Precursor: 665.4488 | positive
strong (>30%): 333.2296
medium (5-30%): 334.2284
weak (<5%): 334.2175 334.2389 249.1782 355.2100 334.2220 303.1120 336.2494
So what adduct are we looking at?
[2M+H]+
Neutral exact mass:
332.2212
What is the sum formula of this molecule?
C18H28N4O2
Major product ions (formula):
333.2296 C18H29N4O2+
What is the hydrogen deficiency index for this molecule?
7
Which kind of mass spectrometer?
Bruker timsTOF Pro 2
CE:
stepped 20/40/60 eV
